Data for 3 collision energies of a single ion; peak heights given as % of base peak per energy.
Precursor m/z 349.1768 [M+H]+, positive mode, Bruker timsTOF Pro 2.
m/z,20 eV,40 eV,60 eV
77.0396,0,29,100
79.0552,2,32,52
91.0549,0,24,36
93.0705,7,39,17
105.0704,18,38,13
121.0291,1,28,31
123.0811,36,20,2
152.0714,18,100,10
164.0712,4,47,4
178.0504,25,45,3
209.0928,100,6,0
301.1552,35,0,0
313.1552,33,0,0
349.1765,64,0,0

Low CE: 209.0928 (C10H13N2O3+) most intense. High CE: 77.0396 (C6H5+) most intense.
1. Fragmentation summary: 313.1552 C18H21N2O3+; 301.1552 C17H21N2O3+; 209.0928 C10H13N2O3+; 178.0504 C9H8NO3+; 164.0712 C9H10NO2+; 152.0714 C8H10NO2+; 123.0811 C8H11O+; 121.0291 C7H5O2+
2. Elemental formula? C18H24N2O5
3. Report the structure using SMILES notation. C1CC2(CCO1)C(O)CC2NC(=O)COc1cccc(C(=O)NC)c1
